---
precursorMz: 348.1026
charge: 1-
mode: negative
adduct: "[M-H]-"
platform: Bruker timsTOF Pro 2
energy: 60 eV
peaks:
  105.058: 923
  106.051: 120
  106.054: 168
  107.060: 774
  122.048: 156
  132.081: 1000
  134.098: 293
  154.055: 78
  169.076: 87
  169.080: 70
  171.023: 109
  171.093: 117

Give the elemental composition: C16H19N3O4S
List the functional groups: carboxylic acid; aniline nitrogen; sulfonamide; benzene ring; imidazole
Resolved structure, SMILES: CN(c1cccc(CCC(=O)O)c1)S(=O)(=O)c1cnc2n1CCC2
